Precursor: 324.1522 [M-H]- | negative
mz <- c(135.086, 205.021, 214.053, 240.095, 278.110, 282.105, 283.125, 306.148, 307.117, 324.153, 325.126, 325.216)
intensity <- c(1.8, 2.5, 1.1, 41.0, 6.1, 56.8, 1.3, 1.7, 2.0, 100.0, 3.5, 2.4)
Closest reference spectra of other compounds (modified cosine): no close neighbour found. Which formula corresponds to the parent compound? C19H20FN3O. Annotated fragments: 282.105 C16H13FN3O-, 278.110 C17H13FN3-, 240.095 C14H11FN3-. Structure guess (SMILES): CC(=O)Nc1c(C)cccc1-c1nc2ccc(F)cc2n1C(C)C. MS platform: Bruker timsTOF Pro 2. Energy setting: 20 eV. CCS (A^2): 175.9.
